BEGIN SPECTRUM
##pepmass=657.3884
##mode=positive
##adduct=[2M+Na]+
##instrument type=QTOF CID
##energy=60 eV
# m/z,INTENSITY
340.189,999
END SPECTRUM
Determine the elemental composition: C19H27NO3. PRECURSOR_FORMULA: C38H54N2NaO6+. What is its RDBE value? 7.
